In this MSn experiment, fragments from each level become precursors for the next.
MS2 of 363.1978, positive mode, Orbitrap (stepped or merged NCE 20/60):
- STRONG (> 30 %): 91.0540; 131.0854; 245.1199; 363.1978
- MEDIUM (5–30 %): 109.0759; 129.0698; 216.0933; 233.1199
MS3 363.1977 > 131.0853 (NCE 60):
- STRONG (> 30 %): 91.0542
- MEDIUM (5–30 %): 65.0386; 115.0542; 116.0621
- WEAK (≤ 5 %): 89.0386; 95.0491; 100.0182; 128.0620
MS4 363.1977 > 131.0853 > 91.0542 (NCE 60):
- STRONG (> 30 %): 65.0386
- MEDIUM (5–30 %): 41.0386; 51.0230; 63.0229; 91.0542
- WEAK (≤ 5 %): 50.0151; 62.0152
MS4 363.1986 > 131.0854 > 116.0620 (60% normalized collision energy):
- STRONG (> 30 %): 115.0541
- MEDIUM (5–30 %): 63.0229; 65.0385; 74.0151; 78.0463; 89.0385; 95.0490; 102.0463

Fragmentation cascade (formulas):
C22H24FN4+ -(C12H13FN4)-> C10H11+ -(C3H4)-> C7H7+
C22H24FN4+ -(C12H13FN4)-> C10H11+ -(CH3)-> C9H8+
1. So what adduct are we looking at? [M+H]+
2. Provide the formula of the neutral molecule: C22H23FN4
3. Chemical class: Tetrahydroisoquinolines
4. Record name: Revaprazan
5. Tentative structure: Cc1nc(Nc2ccc(F)cc2)nc(N2CCc3ccccc3C2C)c1C
